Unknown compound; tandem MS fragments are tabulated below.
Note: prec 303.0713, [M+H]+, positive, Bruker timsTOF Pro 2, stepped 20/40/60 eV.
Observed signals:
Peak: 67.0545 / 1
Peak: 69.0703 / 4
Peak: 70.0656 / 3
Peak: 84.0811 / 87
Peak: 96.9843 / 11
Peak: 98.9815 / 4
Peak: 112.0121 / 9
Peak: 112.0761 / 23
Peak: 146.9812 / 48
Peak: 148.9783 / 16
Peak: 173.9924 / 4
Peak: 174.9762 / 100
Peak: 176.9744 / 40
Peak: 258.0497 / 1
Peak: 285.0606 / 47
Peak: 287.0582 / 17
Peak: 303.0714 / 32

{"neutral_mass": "302.0634", "precursor_ion": "C13H14ClF2N2O2+", "fragments": "174.9762 C7H2ClF2O+, 146.9812 C6H2ClF2+, 84.0811 C5H10N+", "formula": "C13H13ClF2N2O2", "rdbe": "7", "groups": "amide, lactam, benzene ring, aryl fluoride, aryl chloride", "smiles": "O=C(NC1CCCCNC1=O)c1cc(F)c(F)cc1Cl", "name": "2-chloro-4,5-difluoro-N-(2-oxoazepan-3-yl)benzamide"}
